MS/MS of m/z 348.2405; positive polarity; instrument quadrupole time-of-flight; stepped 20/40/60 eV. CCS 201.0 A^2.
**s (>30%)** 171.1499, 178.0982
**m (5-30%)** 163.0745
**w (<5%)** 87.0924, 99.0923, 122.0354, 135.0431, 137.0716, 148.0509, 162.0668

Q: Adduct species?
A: [M+H]+
Q: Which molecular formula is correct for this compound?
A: C18H29N5O2
Q: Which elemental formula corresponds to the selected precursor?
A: C18H30N5O2+
Q: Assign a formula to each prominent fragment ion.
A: 178.0982 C9H12N3O+, 171.1499 C9H19N2O+, 148.0509 C7H6N3O+
Q: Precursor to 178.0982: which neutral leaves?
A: C9H18N2O
Q: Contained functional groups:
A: tertiary amine; urea; piperazine; pyrimidine
Q: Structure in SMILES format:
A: CC(C)(C)c1ncc(NC(=O)N2CCN(C3CCOCC3)CC2)cn1
